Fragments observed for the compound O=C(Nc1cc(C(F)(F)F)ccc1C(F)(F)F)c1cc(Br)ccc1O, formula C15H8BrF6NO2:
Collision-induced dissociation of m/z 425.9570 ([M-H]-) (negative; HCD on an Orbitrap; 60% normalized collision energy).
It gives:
# Mass,Height,ion
78.918,118,Br-
170.945,38,C6H4BrO-
188.012,178,C8H2F4N-
195.940,34,
208.018,22,C8H3F5N-
228.025,999,C8H4F6N-
